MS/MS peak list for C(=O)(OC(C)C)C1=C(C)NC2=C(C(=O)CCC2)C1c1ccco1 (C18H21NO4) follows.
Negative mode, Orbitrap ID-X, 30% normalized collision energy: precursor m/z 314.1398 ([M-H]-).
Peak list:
S (>30%)	246.1132
M (5-30%)	314.1397, 67.0184, 203.0583, 254.0820
W (<5%)	204.0658, 160.0759
